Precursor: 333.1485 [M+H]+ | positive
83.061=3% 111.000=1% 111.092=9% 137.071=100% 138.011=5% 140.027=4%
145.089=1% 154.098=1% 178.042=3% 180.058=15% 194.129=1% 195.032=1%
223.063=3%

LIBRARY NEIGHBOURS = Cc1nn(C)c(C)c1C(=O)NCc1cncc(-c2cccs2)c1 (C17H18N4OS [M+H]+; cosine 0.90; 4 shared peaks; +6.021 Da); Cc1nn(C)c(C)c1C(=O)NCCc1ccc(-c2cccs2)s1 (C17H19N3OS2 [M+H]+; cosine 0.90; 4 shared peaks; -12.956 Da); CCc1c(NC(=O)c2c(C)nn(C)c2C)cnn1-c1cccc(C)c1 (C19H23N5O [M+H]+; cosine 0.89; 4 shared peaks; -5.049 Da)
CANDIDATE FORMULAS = C14H21F5O3 (+0.4 ppm), C9H23Cl2FN8 (+1.6 ppm), C17H21ClN4O (+2.5 ppm), C17H20F4O2 (+3.9 ppm), C12H21FN6O2S (-5.6 ppm); 58 CHNOPSFCl formulas within 10 ppm
FORMULA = C17H21ClN4O
NAME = N-[1-(4-chlorophenyl)pyrrolidin-3-yl]-3-ethyl-1-methyl-1H-pyrazole-5-carboxamide
SMILES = CCc1cc(C(=O)NC2CCN(c3ccc(Cl)cc3)C2)n(C)n1
INSTRUMENT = Bruker timsTOF Pro 2
COLLISION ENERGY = 40 eV
CCS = 186.3
